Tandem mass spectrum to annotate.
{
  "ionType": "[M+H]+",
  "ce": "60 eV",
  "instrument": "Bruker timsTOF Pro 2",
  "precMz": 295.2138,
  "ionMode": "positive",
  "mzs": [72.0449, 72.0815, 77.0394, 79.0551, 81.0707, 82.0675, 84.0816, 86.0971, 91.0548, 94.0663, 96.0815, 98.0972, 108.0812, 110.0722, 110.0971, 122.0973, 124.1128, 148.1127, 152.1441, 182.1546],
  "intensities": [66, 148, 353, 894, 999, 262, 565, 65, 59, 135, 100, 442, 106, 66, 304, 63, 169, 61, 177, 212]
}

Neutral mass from [M+H]+: 295.2138 - 1.0073 = 294.2065 Da.
With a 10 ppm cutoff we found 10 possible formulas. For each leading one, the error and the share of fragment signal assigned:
C15H26N4O2 +3.2 ppm, 95%
C8H23FN10O +8.5 ppm, 58%
C10H24F2N8 -9.1 ppm, 61%
Fragment-based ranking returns C15H26N4O2; error = +3.2 ppm, RDBE = 5.
With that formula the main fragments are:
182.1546 C11H20NO+, loss of C4H7N3O
152.1441 C10H18N+, loss of C5H9N3O2
124.1128 C8H14N+, loss of C7H13N3O2
110.0971 C7H12N+, loss of C8H15N3O2
98.0972 C6H12N+, loss of C9H15N3O2
84.0816 C5H10N+, loss of C10H17N3O2
81.0707 C6H9+, loss of C9H18N4O2
79.0551 C6H7+, loss of C9H20N4O2
77.0394 C6H5+, loss of C9H22N4O2
Structural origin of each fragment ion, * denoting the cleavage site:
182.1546 *CN1CC(C)(C)OC2(CCCC2)C1
81.0707 *CC1(*)CCCC1
79.0551 *CC1(*)CCCC1
Verdict: CN(C)c1noc(CN2CC(C)(C)OC3(CCCC3)C2)n1 (formula C15H26N4O2).
